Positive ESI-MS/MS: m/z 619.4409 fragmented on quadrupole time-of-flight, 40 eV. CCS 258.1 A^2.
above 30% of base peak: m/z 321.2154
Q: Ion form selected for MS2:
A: [2M+Na]+
Q: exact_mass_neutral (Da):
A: 298.2256
Q: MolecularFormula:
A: C16H30N2O3
